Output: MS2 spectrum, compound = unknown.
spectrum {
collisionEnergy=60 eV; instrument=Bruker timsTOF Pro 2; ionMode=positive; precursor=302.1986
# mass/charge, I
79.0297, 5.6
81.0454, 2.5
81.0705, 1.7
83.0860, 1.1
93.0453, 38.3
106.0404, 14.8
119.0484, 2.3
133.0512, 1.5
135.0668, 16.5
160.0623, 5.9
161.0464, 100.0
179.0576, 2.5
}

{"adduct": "[M+H]+", "precursor_ion": "C16H24N5O+", "fragments": "161.0464 C7H5N4O+, 160.0623 C7H6N5+, 135.0668 C6H7N4+", "formula": "C16H23N5O", "groups": "amide; pyrimidine; long alkyl chain", "smiles": "c1(C)ccnc2nc(C(=O)NCC3CCCCCCC3)nn12"}
